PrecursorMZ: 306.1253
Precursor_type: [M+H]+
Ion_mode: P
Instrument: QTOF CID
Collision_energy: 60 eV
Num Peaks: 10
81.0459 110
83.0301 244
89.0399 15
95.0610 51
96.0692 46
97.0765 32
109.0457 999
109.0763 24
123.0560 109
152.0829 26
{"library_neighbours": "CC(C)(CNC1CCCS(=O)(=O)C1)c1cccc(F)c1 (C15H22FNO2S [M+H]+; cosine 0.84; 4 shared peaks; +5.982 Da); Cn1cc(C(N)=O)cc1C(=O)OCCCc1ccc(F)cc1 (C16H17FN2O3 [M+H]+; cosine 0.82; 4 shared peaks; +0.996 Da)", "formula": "C15H16FN3O3", "fragments": "109.0457 C7H6F+, 97.0765 C5H9N2+, 96.0692 C5H8N2+", "diagnostic_ions": "109.0457 = fluorobenzyl", "smiles": "Cc1cc(C(=O)N(CC(=O)O)Cc2ccc(F)cc2)n(C)n1"}
